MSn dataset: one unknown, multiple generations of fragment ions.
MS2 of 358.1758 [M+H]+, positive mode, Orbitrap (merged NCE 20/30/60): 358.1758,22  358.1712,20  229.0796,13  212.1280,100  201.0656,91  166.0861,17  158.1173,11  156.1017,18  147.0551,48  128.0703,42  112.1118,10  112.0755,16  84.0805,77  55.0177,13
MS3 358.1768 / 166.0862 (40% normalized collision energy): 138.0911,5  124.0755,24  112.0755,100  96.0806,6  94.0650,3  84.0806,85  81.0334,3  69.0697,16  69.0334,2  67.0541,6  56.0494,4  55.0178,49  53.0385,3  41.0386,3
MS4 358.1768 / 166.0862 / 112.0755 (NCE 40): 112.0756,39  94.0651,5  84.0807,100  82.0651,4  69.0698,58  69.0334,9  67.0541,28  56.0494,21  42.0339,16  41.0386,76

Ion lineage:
C19H24N3O4+, minus C10H12N2O2 gives C9H12NO2+, minus C3H2O gives C6H10NO+
{"formula": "C19H23N3O4", "smiles": "CCOC(=O)C1CCCN(C(=O)CCn2cnc3ccccc3c2=O)C1"}
